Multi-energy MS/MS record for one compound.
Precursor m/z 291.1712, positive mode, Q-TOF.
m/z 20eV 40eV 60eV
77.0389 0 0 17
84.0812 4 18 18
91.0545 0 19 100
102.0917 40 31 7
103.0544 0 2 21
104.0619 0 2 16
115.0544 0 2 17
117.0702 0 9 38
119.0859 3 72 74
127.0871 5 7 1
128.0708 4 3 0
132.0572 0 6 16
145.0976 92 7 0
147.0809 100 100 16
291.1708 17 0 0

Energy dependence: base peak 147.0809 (C10H11O+) at low CE -> 91.0545 (C7H7+) at high CE.
1. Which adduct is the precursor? [M+H]+
2. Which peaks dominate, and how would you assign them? 147.0809 C10H11O+, 145.0976 C6H13N2O2+, 132.0572 C9H8O+, 119.0859 C9H11+, 117.0702 C9H9+, 115.0544 C9H7+, 104.0619 C8H8+, 103.0544 C8H7+
3. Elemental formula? C16H22N2O3
4. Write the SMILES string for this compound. Cc1cccc2c1OCCC2NC(=O)N1CCCC1CO
5. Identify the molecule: (2S)-2-(hydroxymethyl)-N-[(4S)-8-methyl-3,4-dihydro-2H-1-benzopyran-4-yl]pyrrolidine-1-carboxamide
